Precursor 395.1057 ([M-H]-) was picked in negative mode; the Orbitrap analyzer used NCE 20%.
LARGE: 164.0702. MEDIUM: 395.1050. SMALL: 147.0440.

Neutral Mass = 396.1144
Formula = C21H20N2O4S
Fragments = 164.0702 C9H10NO2-
Smiles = OC(=O)C(Cc1ccccc1)NC(=O)Cc1csc(-c2ccccc2OC)n1
